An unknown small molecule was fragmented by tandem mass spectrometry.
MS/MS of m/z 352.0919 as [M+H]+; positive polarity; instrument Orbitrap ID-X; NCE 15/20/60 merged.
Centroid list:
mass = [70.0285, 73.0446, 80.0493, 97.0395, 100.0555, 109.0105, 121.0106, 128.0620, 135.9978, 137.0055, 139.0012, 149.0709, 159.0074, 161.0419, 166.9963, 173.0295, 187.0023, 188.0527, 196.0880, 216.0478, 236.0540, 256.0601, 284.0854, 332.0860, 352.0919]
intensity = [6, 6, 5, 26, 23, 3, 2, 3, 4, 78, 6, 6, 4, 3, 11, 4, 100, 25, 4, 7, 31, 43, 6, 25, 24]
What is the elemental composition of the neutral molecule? C16H15F2N3O2S. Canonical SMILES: O=C(c1ccccc1SC(F)F)N1CCC(Oc2ccncn2)C1.
